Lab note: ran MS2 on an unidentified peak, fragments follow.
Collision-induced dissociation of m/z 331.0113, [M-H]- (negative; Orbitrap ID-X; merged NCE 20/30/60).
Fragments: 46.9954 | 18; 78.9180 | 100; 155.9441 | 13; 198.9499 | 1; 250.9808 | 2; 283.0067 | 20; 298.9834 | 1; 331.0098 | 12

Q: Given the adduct [M-H]-, what is the neutral mass? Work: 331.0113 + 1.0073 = 332.0186 Da.
The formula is C12H17BrN2O2S (-2.5 ppm, RDBE 5).
Sub-formulas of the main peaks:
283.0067 C11H12BrN2O2-, loss of methanethiol (CH4S)
155.9441 C5H3BrN-, loss of C7H13NO2S
78.9180 Br-, loss of C12H16N2O2S; bromide
46.9954 CH3S-, loss of C11H13BrN2O2
The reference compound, COC(CCSC)CNC(=O)c1cncc(Br)c1, has the formula C12H17BrN2O2S.
